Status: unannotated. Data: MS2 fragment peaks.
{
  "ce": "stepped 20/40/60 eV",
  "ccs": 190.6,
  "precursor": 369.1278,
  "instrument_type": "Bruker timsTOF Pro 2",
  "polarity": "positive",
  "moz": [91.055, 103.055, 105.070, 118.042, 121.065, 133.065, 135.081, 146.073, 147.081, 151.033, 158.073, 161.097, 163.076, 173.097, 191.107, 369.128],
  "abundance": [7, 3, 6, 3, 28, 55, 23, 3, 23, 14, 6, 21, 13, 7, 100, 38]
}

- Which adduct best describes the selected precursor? [M+H]+
- What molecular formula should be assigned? C20H20N2O3S
- Identify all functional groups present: amide, methoxy, benzene ring, thiazole
- Output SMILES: COc1ccc(C2(C(=O)Nc3nc4ccccc4s3)CCOCC2)cc1
